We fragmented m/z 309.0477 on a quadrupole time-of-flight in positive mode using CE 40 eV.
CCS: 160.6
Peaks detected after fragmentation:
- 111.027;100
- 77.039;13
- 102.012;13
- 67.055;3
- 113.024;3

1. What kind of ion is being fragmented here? [M+H-NH3]+
2. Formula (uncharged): C12H15N5O2S2
3. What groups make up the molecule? amide, urea, thioether, thiophene
4. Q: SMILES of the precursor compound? NC(=O)NC(=O)CCSc1nncn1CCc1cccs1
5. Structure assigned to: [3-({4-[2-(thiophen-2-yl)ethyl]-4H-1,2,4-triazol-3-yl}sulfanyl)propanoyl]urea
